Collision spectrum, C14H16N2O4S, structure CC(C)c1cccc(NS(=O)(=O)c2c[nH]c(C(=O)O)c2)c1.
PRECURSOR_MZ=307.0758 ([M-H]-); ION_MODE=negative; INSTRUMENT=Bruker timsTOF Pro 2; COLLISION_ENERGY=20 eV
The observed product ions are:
263.0856  100.0 C13H15N2O2S- / 307.0757  53.7 C14H15N2O4S- / 199.1235  13.1 / 197.0512  11.6 C9H11NO2S- / 128.9891  11.2 C4H3NO2S- / 133.0898  7.2 C9H11N- / 134.0974  2.3 C9H12N-
